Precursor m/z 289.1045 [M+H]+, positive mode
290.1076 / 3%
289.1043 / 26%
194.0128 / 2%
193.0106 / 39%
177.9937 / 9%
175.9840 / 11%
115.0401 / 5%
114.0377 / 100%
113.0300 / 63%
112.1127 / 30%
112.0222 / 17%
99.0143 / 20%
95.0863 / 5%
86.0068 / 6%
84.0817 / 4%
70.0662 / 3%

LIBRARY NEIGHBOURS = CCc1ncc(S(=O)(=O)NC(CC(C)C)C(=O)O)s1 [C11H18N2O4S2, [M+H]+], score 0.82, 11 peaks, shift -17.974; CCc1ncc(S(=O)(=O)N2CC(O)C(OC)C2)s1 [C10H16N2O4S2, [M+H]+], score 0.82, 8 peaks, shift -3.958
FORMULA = C12H20N2O2S2
FRAGMENTS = 193.0106 C5H9N2O2S2+, 114.0377 C5H8NS+, 113.0300 C5H7NS+, 112.1127 C7H14N+, 99.0143 C4H5NS+
NAME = 1-[(2-ethyl-1,3-thiazol-5-yl)sulfonyl]-3-methylazepane
SMILES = C1(C)CCCCN(S(=O)(=O)c2cnc(CC)s2)C1
INSTRUMENT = Bruker timsTOF Pro 2
COLLISION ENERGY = 40 eV
CCS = 168.4
